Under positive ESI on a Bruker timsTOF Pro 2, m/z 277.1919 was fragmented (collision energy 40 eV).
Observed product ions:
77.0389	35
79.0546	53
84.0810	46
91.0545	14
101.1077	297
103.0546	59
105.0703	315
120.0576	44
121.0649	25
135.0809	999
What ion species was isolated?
[M+H]+
Formula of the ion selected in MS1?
C16H25N2O2+
Label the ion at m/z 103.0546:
C8H7+
Q: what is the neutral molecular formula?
C16H24N2O2
Proposed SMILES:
C(C(=O)N1CCNCC1C)C(C)c1ccccc1OC
